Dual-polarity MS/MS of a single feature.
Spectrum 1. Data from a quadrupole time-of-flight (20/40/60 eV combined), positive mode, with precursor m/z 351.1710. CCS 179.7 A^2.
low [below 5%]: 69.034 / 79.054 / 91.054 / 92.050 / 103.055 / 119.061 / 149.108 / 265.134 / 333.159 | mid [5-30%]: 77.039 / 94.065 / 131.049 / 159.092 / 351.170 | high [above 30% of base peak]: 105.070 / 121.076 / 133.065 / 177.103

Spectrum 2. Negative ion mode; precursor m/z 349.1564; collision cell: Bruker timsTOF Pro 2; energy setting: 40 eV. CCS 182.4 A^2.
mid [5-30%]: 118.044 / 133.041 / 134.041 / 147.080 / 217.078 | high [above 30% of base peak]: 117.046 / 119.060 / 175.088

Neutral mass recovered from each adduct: 350.1637 from 351.1710 as [M+H]+; 350.1637 from 349.1564 as [M-H]-.
{"formula": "C21H22N2O3", "fragments": "from the [M+H]+ precursor, 177.103 C10H13N2O+, 159.092 C10H11N2+, 133.065 C9H9O+, 121.076 C7H9N2+, 105.070 C8H9+", "smiles": "CC1CN(C(=O)CC2CCOc3ccccc32)c2ccccc2NC1=O"}
